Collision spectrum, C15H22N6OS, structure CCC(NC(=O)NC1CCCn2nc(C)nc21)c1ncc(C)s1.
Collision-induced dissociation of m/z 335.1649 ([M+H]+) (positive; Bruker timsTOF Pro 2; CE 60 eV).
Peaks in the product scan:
strong (>30%): 136.087 [C7H10N3+] 140.053 [C7H10NS+]
medium (5-30%): 68.050 [C4H6N+] 69.045 [C3H5N2+] 73.011 112.022 [C5H6NS+]
weak (<5%): 100.022 [C4H6NS+]
